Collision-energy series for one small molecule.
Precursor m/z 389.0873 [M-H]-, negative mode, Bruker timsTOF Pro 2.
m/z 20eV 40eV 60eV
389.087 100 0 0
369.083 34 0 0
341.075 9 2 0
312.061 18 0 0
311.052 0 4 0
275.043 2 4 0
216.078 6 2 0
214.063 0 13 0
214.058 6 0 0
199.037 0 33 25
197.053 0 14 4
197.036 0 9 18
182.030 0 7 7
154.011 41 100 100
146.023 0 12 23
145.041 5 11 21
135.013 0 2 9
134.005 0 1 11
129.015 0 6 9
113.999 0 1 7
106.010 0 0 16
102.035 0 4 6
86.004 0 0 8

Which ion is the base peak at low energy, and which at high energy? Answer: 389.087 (C18H12F3N4O3-) and 154.011 (C7H2F2NO-), respectively.
1. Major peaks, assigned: 369.083 C18H11F2N4O3-; 197.053 C9H7F2N2O-; 154.011 C7H2F2NO-; 146.023 C6H3F3N-; 145.041 C8H5N2O-; 134.005 C7HFNO-; 106.010 C6HFN-
2. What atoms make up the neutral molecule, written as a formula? C18H13F3N4O3
3. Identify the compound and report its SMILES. CN(CC(=O)Nc1ccc(F)c(F)c1F)C(=O)c1n[nH]c(=O)c2ccccc12
